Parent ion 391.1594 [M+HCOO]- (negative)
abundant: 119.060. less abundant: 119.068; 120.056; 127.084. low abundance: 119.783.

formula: C15H21F3N4O2
fragments: 120.056 C6H6N3-, 119.068 C6H9F2-, 119.060 C7H7N2-
groups: methoxy, urea, piperidine, pyrazole, trifluoromethyl
smiles: O(C)C1(C(F)(F)F)CCN(C(=O)NC2CCCc3cn[nH]c32)CC1
name: 4-methoxy-N-(4,5,6,7-tetrahydro-1H-indazol-7-yl)-4-(trifluoromethyl)piperidine-1-carboxamide
instrument: Bruker timsTOF Pro 2
collision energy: 40 eV
ccs: 188.4
